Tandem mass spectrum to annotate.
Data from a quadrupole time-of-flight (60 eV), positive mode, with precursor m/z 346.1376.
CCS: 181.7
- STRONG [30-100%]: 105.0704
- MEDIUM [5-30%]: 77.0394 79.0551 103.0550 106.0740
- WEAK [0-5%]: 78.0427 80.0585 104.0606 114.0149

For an [M+H]+ ion, the uncharged species has mass 346.1376 - 1.0073 = 345.1303 Da.
Formula: C18H17F2N3O2, +4.2 ppm, RDBE 11 (one of 67 candidates at 10 ppm).
Annotated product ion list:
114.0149 C5H2F2N+, loss of C13H16N2O2
105.0704 C8H9+, loss of C10H9F2N3O2
Bond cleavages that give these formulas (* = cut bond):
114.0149 *c1ncc(F)cc1F
105.0704 *Cc1ccc(C)cc1
Confirmed: c1cc(CN2CCC(NC(=O)c3ncc(F)cc3F)C2=O)ccc1C (C18H17F2N3O2).
